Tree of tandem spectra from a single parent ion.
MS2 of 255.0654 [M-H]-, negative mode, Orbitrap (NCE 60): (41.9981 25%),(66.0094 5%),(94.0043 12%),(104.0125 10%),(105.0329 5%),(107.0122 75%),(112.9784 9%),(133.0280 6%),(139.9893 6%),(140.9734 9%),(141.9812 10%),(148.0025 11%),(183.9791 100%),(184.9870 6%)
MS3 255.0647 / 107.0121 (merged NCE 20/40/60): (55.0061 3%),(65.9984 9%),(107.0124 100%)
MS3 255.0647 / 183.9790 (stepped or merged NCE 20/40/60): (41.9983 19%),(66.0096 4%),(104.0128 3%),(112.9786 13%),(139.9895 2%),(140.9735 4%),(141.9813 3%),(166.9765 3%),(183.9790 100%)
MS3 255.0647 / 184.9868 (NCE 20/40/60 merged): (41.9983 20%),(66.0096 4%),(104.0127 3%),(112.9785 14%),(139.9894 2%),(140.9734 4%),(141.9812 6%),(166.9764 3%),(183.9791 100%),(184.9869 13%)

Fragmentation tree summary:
C10H12ClN4O2-, minus C5H11 gives C5HClN4O2-
C10H12ClN4O2-, minus C5H10 gives C5H2ClN4O2-
FORMULA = C10H13ClN4O2
CLASS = Purines and purine derivatives
SMILES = CCCCCn1c(=O)[nH]c(=O)c2[nH]c(Cl)nc21
